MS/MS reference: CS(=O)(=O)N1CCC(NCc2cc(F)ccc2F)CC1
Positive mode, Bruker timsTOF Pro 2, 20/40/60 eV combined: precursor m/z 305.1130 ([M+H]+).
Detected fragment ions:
Abundant, >30%: m/z 84.081, 127.036, 162.059, 305.114
Less abundant, 5-30%: m/z 108.012
Low abundance, <5%: m/z 82.065, 83.073, 101.020, 144.063
